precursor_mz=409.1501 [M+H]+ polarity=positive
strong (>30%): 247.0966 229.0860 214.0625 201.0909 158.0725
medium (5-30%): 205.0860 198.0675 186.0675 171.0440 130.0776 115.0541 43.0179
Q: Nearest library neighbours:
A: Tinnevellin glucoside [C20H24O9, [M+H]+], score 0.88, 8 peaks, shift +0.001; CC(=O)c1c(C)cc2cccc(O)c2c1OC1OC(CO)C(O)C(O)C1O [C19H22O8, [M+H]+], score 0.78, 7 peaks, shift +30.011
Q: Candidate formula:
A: C20H24O9
Q: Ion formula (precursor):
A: C20H25O9+
Q: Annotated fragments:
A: 247.0966 C14H15O4+, 229.0860 C14H13O3+, 201.0909 C13H13O2+
Q: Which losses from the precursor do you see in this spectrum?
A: C6H10O5 (an anhydrohexose) to 247.0966, C6H12O6 (a hexose) to 229.0860
Q: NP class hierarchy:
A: Polyketides > Naphthalenes
Q: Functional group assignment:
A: ketone, phenol, alcohol, methoxy, glycoside, benzene ring
Q: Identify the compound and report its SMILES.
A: COc1cc(OC2OC(CO)C(O)C(O)C2O)c2c(O)c(C(C)=O)c(C)cc2c1
Q: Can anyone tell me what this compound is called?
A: Torachrysone 8-O-Glucoside
Q: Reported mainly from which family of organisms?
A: Polygonaceae
Q: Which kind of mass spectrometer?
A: Orbitrap ID-X, MSn scans merged into one pseudo-MS2
Q: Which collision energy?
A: NCE 15/20/40/60 merged
